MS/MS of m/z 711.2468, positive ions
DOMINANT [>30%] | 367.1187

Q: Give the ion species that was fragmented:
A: [2M+Na]+
Q: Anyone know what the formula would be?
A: C17H17FN4O3
Q: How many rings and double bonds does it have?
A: 11
Q: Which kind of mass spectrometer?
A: Bruker timsTOF Pro 2
Q: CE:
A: 40 eV
Q: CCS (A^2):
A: 267.5
